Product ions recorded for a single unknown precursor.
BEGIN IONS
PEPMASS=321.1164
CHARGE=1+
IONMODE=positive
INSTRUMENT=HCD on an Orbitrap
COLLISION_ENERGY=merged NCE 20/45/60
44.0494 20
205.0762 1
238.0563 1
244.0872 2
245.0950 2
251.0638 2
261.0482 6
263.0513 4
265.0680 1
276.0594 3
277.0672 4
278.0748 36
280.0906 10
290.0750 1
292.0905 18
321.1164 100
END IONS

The [M+H]+ assignment implies a neutral mass of 321.1164 - 1.0073 = 320.1091 Da.
Got 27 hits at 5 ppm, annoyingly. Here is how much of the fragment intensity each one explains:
C8H14F2N10S -0.1 ppm, 98%
C10H12N10O3 -0.8 ppm, 94%
C10H17F5N4S -0.9 ppm, 99%
C18H16N4S -1.4 ppm, 99%
C12H15F3N4O3 -1.6 ppm, 94%
Rather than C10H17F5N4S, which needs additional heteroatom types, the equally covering C18H16N4S is selected (-1.4 ppm, RDBE 13).
Given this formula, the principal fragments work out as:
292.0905 C17H14N3S+, loss of CH3N
280.0906 C16H14N3S+, loss of C2H3N
278.0748 C16H12N3S+, loss of C2H5N
261.0482 C16H9N2S+, loss of C2H8N2
44.0494 C2H6N+, loss of C16H11N3S
Parts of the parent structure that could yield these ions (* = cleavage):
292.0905 *c1sc2nc3c(c(-c4ccccc4)c2c1N)CN(C)CC3
280.0906 *c1sc2nc3c(c(-c4ccccc4)c2c1N)CN(*)CC3
This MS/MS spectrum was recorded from CN1CCc2nc3sc(C#N)c(N)c3c(-c3ccccc3)c2C1, which has the formula C18H16N4S.
